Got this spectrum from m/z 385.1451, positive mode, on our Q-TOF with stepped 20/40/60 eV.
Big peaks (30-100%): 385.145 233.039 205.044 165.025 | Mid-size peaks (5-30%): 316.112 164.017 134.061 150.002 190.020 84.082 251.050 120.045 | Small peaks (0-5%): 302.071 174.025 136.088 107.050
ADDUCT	[M+H]+
PRECURSOR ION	C18H21N6O2S+
FRAGMENTS	316.112 C16H18N3O2S+; 233.039 C11H9N2O2S+; 205.044 C10H9N2OS+; 164.017 C8H6NOS+; 150.002 C7H4NOS+
FORMULA	C18H20N6O2S
NAME	N-(4-methoxyphenyl)-4-[2-(1H-1,2,4-triazol-3-yl)piperidine-1-carbonyl]-1,3-thiazol-2-amine
SMILES	COc1ccc(Nc2nc(C(=O)N3CCCCC3c3nc[nH]n3)cs2)cc1
